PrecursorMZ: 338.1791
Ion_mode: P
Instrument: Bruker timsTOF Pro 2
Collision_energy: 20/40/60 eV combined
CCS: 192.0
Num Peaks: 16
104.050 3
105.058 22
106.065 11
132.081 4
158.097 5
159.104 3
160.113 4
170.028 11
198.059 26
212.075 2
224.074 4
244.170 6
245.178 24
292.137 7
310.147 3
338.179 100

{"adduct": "[M+H]+", "neutral_mass": "337.1712", "precursor_ion": "C18H28NO3S+", "fragments": "245.178 C16H23NO+, 198.059 C9H12NO2S+, 170.028 C7H8NO2S+, 106.065 C7H8N+, 105.058 C7H7N+", "formula": "C18H27NO3S", "rdbe": "6", "groups": "aniline nitrogen, benzene ring, piperidine", "smiles": "CCS(=O)(=O)c1ccc(N2CCC(C3CCOCC3)CC2)cc1", "name": "1-[4-(ethanesulfonyl)phenyl]-4-(oxan-4-yl)piperidine"}
